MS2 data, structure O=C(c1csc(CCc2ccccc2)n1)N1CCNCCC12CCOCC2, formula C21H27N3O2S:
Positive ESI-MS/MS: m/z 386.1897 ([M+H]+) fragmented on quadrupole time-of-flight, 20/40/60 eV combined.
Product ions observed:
strong (>30%): 259.0913 [C14H15N2OS+] 386.1907 [C21H28N3O2S+]
medium (5-30%): 91.0549 [C7H7+] 215.0644 [C12H11N2S+] 216.0494 [C12H10NOS+] 276.1173 [C14H18N3OS+] 288.1173 [C15H18N3OS+]
weak (<5%): 81.0705 [C6H9+] 162.0381 168.0357 [C7H8N2OS+] 234.0593 [C12H12NO2S+] 258.1068 [C14H16N3S+] 270.1072 [C15H16N3S+] 369.1675 [C21H25N2O2S+]
CCS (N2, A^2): 184.3
